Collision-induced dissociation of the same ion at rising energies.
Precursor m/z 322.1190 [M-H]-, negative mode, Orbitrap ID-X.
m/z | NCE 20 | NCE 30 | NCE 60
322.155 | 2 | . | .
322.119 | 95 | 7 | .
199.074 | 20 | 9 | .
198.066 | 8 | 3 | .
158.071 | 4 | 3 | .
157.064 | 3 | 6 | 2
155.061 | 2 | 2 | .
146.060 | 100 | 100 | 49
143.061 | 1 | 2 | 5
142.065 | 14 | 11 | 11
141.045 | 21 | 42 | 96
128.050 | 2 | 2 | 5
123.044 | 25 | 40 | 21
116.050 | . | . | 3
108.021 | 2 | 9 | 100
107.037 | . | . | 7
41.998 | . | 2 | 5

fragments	199.074 C11H9N3O-, 141.045 C9H5N2-, 123.044 C7H7O2-
formula	C18H17N3O3
smiles	COc1ccccc1OCC(=O)NN=Cc1c[nH]c2ccccc12
